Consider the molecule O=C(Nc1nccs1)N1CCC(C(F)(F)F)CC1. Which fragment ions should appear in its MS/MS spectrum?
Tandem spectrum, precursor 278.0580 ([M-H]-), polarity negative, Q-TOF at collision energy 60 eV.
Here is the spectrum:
mz=220.070 int=1000, mz=200.063 int=886, mz=97.994 int=264 C3H2N2S-, mz=112.057 int=129 C6H7FN-, mz=110.041 int=90 C6H5FN-, mz=92.050 int=60 C6H6N-, mz=150.055 int=38 C6H7F3N-, mz=117.046 int=38, mz=68.994 int=29 CF3-, mz=130.048 int=22 C6H6F2N-
Collision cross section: 168.2
